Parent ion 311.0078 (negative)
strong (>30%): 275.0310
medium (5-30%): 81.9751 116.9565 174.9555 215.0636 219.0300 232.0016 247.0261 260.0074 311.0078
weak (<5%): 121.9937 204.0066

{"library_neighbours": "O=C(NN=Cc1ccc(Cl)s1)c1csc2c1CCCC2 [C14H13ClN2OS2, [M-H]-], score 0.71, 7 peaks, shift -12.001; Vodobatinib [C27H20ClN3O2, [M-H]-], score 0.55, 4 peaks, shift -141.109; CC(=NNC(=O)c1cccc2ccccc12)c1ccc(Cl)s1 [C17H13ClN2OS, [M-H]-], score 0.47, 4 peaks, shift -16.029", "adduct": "[M-H]-", "candidate_formulas": "C17H7F2O2P (-0.3 ppm), C13H13ClN2OS2 (-2.3 ppm), C13H7ClF6 (+3.3 ppm), C15H8ClF3O2 (-4.5 ppm); 52 CHNOPSFCl formulas within 5 ppm", "formula": "C13H13ClN2OS2", "fragments": "275.0310 C13H11N2OS2-, 260.0074 C12H8N2OS2-, 121.9937 C5H2N2S-, 116.9565 C4H2ClS-", "neutral_losses": "ClH (hydrogen chloride) to 275.0310", "groups": "amide; thiophene; aryl chloride", "smiles": "CCc1c(C(=O)NN=Cc2ccc(Cl)s2)csc1C", "name": "N'-[(5-chloro-2-thienyl)methylene]-4-ethyl-5-methyl-3-thiophenecarbohydrazide", "instrument": "Orbitrap ID-X", "collision_energy": "NCE 30%"}
